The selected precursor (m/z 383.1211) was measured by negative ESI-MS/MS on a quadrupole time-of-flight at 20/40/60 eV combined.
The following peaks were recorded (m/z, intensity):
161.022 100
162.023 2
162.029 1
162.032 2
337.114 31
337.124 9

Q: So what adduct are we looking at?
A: [M+HCOO]-
Q: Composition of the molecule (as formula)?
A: C17H17F3N2O2
Q: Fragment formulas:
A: 337.114 C17H16F3N2O2-, 161.022 C7H4F3O-
Q: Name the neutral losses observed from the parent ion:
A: CH2O2 (formic acid from the adduct) to 337.114
Q: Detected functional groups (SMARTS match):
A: amide, benzene ring, pyridine, trifluoromethyl
Q: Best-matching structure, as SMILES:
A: CC(Oc1ccccc1C(F)(F)F)C(=O)NC(C)c1cccnc1
